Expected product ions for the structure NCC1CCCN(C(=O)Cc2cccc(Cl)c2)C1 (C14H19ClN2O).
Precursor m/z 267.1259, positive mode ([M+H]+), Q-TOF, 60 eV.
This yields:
125.016 100 C7H6Cl+, 89.039 30 C7H5+, 99.000 14, 98.097 14 C6H12N+
Collision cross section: 159.8
